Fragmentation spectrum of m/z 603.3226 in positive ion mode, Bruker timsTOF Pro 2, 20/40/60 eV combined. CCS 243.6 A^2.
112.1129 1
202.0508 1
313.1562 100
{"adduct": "[2M+Na]+", "formula": "C13H26N2O3S", "precursor_ion": "C26H52N4NaO6S2+", "smiles": "C(C(C)NC(=O)C1CCCCN1CC)S(=O)(=O)CC", "name": "N-[1-(ethanesulfonyl)propan-2-yl]-1-ethylpiperidine-2-carboxamide"}
